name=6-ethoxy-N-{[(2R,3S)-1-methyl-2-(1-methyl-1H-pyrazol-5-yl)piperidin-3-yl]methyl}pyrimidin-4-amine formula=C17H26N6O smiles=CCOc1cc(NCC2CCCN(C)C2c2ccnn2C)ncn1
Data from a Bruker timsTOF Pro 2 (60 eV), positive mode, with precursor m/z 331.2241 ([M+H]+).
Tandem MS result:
# Peak m/z|Rel. Int.|ion
67.0542|4|C5H7+
79.0291|6|C4H3N2+
80.0493|4|C5H6N+
82.0653|4|C5H8N+
83.0604|8|C4H7N2+
84.0809|6|C5H10N+
94.0655|14|C6H8N+
95.0607|43|C5H7N2+
95.0727|8|C6H9N+
108.0814|4|C7H10N+
109.0764|5|C6H9N2+
110.0969|100|C7H12N+
121.0770|7|C7H9N2+
124.0512|35|C5H6N3O+
133.0764|10|C8H9N2+
149.1080|17|C9H13N2+
